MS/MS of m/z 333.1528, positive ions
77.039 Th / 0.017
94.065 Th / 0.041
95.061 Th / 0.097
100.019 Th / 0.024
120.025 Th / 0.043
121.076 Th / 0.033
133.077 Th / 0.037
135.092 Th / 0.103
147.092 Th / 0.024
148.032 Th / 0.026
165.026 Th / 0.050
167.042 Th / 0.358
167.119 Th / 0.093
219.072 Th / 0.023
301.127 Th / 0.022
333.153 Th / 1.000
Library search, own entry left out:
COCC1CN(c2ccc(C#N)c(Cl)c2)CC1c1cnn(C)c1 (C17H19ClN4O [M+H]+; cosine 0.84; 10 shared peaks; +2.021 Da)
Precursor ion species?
[M+H]+
Formula:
C17H18F2N4O
Structure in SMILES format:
COCC1CN(c2c(F)cc(C#N)cc2F)CC1c1cnn(C)c1
MS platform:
Bruker timsTOF Pro 2
CE:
20/40/60 eV combined
Collision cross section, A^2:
184.6
